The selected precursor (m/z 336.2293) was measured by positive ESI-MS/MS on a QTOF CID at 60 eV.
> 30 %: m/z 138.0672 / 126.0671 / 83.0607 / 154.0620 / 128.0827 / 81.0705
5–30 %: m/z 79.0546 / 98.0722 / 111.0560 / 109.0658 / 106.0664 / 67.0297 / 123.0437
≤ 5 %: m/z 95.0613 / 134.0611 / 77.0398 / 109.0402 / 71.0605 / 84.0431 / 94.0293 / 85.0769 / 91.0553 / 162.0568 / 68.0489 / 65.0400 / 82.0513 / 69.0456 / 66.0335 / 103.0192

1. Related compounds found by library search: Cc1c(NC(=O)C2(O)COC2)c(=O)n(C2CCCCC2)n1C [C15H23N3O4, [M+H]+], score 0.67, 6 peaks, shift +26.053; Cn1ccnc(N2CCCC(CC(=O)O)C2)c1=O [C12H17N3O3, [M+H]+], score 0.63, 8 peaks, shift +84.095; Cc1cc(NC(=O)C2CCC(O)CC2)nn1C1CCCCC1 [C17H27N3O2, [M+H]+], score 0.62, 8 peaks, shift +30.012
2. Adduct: [M+H]+
3. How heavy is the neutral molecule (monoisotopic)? 335.2209
4. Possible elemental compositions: C15H30FN3O4 (0.0 ppm), C18H29N3O3 (+3.4 ppm), C16H31F2N3S (+4.0 ppm), C23H29NO (-8.6 ppm); 16 CHNOPSFCl formulas within 10 ppm
5. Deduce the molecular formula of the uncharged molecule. C18H29N3O3
6. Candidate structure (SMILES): Cc1c(NC(=O)C(C)(O)C2CCC2)c(=O)n(C2CCCCC2)n1C
